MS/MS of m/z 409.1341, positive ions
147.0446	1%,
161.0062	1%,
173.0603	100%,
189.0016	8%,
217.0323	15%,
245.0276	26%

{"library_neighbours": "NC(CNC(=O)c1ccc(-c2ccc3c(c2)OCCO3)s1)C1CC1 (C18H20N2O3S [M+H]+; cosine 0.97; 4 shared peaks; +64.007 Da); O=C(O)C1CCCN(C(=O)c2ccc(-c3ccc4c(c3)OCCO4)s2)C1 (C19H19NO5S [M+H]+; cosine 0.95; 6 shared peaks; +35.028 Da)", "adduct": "[M+H]+", "neutral_mass": "408.1256", "candidate_formulas": "C21H20N4O3S (+3.0 ppm), C13H25ClN8OS2 (-3.2 ppm), C12H27F2N4O3PS2 (+9.3 ppm); 197 CHNOPSFCl formulas within 10 ppm", "formula": "C21H20N4O3S", "fragments": "245.0276 C13H9O3S+, 217.0323 C12H9O2S+, 189.0016 C10H5O2S+", "smiles": "O=C(c1ccc(-c2ccc3c(c2)OCCO3)s1)N1CCN(c2ncccn2)CC1", "instrument": "Bruker timsTOF Pro 2", "collision_energy": "60 eV", "ccs": "198.3"}
